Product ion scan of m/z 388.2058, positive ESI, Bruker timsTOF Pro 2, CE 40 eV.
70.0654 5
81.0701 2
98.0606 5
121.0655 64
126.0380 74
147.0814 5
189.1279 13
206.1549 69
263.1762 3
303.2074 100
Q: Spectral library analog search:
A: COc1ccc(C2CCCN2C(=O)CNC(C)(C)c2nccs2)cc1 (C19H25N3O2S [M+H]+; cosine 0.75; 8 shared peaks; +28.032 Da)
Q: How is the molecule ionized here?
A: [M+H]+
Q: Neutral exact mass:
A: 387.1980
Q: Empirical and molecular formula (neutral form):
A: C21H29N3O2S
Q: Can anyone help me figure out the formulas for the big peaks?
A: 303.2074 C18H27N2O2+, 206.1549 C13H20NO+, 126.0380 C6H8NS+
Q: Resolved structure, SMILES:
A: COc1ccc(C2CCCCCN2C(=O)CNC(C)(C)c2nccs2)cc1
